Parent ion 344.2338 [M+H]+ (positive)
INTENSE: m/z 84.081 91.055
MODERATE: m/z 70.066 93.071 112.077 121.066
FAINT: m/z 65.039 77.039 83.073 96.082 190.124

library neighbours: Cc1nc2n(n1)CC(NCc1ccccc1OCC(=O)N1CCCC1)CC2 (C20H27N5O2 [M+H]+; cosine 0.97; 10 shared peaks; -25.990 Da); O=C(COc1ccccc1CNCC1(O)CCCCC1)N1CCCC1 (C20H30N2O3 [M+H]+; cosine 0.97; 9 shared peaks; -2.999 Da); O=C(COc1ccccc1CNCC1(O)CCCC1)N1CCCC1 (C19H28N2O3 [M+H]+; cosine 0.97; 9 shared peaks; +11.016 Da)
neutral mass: 343.2260
formula: C20H29N3O2
diagnostic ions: 91.055 = benzyl/tropylium; 77.039 = phenyl; 70.066 = pyrrolinium (proline/pyrrolidine immonium)
smiles: O=C(COc1ccccc1CN1CCN2CCCC2C1)N1CCCC1
instrument: Bruker timsTOF Pro 2
collision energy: 60 eV
ccs: 182.8
